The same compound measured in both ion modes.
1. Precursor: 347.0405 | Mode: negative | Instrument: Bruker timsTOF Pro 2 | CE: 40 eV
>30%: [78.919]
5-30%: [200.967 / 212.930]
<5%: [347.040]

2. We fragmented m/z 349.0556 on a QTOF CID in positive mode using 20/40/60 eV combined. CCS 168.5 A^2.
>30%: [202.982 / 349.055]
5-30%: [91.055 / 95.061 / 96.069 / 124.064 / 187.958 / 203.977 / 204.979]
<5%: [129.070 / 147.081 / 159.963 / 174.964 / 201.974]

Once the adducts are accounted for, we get 348.0478 from 347.0405 as [M-H]-; 348.0483 from 349.0556 as [M+H]+.
Question: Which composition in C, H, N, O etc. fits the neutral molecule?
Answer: C16H17BrN2O2
Question: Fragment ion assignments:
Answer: from the [M-H]- precursor, 212.930 C6H2BrN2O2-; 200.967 C6H6BrN2O-; 78.919 Br-
Question: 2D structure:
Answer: Cn1cc(NC(=O)CCCc2ccccc2)cc(Br)c1=O
